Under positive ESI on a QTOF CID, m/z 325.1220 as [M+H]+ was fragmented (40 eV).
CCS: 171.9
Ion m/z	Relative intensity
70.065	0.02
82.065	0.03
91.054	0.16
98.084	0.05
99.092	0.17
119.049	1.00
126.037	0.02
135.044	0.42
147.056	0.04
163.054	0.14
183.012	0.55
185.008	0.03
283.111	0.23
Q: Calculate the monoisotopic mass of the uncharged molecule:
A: 324.1144
Q: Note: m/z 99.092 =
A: C5H11N2+
Q: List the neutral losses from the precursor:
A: C2H2O (ketene) to 283.111
Q: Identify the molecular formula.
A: C15H20N2O4S
Q: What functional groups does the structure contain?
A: amide; sulfonamide; benzene ring
Q: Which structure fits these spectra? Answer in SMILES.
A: CC(=O)N1CCCN(S(=O)(=O)c2ccc3c(c2)CCO3)CC1
